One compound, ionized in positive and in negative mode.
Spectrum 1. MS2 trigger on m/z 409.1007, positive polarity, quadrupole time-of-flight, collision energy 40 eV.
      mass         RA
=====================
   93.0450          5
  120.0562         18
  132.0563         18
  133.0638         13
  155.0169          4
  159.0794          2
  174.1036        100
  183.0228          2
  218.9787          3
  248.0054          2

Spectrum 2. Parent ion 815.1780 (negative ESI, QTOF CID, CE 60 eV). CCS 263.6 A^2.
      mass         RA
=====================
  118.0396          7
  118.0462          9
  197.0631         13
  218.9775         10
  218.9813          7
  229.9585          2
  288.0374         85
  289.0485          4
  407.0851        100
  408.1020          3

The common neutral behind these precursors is 408.0934 from 409.1007 as [M+H]+, 408.0926 from 815.1780 as [2M-H]-.
- Suggest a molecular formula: C17H20N4O4S2
- Write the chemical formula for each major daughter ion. from the [2M-H]- precursor, 407.0851 C17H19N4O4S2-, 118.0396 C6H4N3-
- Resolved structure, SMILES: CCCC(NS(=O)(=O)c1cccc(S(C)(=O)=O)c1)c1nnc2ccccn12
